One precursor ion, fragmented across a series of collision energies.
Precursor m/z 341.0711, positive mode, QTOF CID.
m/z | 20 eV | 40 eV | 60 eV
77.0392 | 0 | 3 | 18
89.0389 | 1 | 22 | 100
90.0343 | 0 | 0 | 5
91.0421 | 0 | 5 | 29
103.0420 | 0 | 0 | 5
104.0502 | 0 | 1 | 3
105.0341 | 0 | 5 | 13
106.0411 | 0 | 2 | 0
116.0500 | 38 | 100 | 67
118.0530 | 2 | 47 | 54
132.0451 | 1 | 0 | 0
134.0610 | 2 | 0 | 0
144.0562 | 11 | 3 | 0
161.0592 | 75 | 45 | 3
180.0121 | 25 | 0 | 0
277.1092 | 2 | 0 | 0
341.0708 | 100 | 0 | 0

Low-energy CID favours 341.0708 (C16H13N4O3S+), whereas high-energy CID favours 89.0389 (C7H5+).
The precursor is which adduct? [M+H]+. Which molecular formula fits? C16H12N4O3S. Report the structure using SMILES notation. Cc1cc(C#N)ccc1S(=O)(=O)Nc1nnc(-c2ccccc2)o1.
